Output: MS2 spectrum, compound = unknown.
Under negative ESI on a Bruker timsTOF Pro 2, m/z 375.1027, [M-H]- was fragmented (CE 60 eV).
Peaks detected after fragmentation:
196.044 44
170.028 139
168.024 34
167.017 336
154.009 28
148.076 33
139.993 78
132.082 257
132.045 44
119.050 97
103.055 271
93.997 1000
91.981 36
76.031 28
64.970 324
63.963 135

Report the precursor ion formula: C18H19N2O5S-
Based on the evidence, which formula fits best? C18H20N2O5S
Number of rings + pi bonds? 10
What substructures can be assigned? carboxylic acid, amide, sulfonamide, benzene ring
Compound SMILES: CNS(=O)(=O)c1ccc(CCC(=O)NCc2ccc(C(=O)O)cc2)cc1
